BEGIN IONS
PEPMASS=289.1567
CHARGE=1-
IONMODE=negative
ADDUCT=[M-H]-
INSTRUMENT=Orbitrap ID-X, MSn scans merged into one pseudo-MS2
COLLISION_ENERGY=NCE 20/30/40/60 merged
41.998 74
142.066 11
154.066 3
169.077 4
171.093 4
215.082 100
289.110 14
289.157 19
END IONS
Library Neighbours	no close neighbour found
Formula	C16H22N2O3
Fragments	215.082 C12H11N2O2-; 171.093 C11H11N2-; 169.077 C11H9N2-; 142.066 C10H8N-; 41.998 CNO-
Name	Boc-d-tryptophanol
Smiles	CC(C)(C)OC(=O)NC(CO)Cc1c[nH]c2ccccc12
